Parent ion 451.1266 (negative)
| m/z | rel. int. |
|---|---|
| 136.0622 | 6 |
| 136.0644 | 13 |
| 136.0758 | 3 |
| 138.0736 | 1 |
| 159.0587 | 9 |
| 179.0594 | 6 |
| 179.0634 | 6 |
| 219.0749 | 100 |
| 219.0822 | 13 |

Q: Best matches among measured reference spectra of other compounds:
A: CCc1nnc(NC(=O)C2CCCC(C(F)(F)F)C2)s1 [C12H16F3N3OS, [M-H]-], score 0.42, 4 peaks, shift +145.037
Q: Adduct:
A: [M+HCOO]-
Q: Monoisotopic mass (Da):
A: 406.1286
Q: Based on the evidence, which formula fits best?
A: C16H21F3N4O3S
Q: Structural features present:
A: nitrile; sulfonamide; morpholine; pyrazole; trifluoromethyl
Q: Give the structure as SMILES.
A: Cc1nn(CC(F)(F)F)c(C)c1C1COCCN1S(=O)(=O)CC1(C#N)CC1
Q: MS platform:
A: Bruker timsTOF Pro 2
Q: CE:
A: 40 eV
Q: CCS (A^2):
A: 191.5
